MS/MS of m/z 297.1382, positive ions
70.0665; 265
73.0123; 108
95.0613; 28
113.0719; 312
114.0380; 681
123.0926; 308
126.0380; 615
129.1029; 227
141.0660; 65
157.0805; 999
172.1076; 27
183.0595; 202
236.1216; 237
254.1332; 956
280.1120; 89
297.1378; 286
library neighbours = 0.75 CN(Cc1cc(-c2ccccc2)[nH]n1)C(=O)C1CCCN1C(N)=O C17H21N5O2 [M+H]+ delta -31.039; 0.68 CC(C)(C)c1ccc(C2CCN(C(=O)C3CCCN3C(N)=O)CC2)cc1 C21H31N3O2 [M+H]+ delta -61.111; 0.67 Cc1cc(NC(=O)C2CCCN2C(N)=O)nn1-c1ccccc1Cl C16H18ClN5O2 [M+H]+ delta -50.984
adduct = [M+H]+
formula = C13H20N4O2S
fragments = 254.1332 C12H20N3OS+, 157.0805 C7H13N2S+, 126.0380 C6H8NS+, 114.0380 C5H8NS+, 113.0719 C5H9N2O+
smiles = Cc1cnc(CCN(C)C(=O)C2CCCN2C(N)=O)s1
instrument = Bruker timsTOF Pro 2
collision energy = stepped 20/40/60 eV
ccs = 161.6
